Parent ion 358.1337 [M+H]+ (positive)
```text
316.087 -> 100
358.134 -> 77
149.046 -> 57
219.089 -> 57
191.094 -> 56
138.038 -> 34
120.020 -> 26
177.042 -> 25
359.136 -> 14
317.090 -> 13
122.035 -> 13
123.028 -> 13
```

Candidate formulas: C13H22ClF2N3O4 (-0.7 ppm), C17H19N5O2S (+1.3 ppm), C9H20F5N5O2S (+1.8 ppm), C21H21ClFNO (-8.8 ppm); 77 CHNOPSFCl formulas within 10 ppm
From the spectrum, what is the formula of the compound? C17H19N5O2S
Precursor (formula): C17H20N5O2S+
So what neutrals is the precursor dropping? C3H6 (propene) to 316.087
In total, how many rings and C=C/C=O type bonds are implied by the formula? 11
Canonical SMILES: c12cnn(C(C)C)c1ncn(CC(=O)N1CCc3sccc3C1)c2=O
Which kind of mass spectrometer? Bruker timsTOF Pro 2
Which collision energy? 20/40/60 eV combined
CCS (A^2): 191.4
